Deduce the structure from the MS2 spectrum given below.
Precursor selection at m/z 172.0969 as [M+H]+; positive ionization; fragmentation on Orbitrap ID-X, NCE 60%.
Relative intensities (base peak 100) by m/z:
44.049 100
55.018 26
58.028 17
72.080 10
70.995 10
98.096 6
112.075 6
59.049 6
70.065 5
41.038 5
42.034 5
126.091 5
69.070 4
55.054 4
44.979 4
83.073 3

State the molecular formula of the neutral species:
C8H13NO3
Please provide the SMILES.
CN1CC(C)(C(=O)O)CCC1=O
